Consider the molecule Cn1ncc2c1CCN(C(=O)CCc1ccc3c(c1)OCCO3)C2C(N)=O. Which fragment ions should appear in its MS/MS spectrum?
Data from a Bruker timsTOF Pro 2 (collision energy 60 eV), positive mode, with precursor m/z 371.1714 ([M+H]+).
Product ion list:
m/z	77.040	80.051	91.055	92.050	93.071	95.061	103.055	105.034	107.061	109.077	119.061	121.065	123.045	131.049	134.072	135.056	136.087	149.060	163.075	164.083
RA	0.12	0.02	0.08	0.04	0.03	0.03	0.03	0.06	0.05	0.17	0.10	0.12	0.21	0.03	0.03	0.14	0.45	1.00	0.03	0.12
label	C6H5+	C5H6N+	C7H7+	C6H6N+	C7H9+	C5H7N2+	C8H7+	C7H5O+	C6H7N2+	C6H9N2+	C7H7N2+	C8H9O+	C7H7O2+	C9H7O+	C7H8N3+	C7H7N2O+	C7H10N3+	C9H9O2+	C10H11O2+	C8H10N3O+
